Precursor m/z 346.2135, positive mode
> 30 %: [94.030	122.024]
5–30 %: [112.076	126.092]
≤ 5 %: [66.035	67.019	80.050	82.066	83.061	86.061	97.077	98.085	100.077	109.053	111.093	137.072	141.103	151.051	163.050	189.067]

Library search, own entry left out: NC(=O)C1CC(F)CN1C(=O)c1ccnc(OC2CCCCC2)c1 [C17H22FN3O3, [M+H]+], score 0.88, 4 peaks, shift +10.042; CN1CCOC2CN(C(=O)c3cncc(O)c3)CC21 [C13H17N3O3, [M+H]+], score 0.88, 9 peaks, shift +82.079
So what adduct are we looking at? [M+H]+
Elemental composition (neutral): C19H27N3O3
Top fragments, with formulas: 126.092 C7H12NO+; 122.024 C6H4NO2+; 112.076 C6H10NO+; 109.053 C6H7NO+; 94.030 C5H4NO+; 82.066 C5H8N+; 66.035 C4H4N+
Please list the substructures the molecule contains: amide, tertiary amine, pyridine, morpholine, pyrrolidine
Exam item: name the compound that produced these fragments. 4-[(4aS,7aR)-4-methyl-octahydropyrrolo[3,4-b][1,4]oxazine-6-carbonyl]-2-(cyclohexyloxy)pyridine
Give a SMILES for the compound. CN1CCOC2CN(C(=O)c3ccnc(OC4CCCCC4)c3)CC21
MS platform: Bruker timsTOF Pro 2
CE: 60 eV
CCS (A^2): 201.3
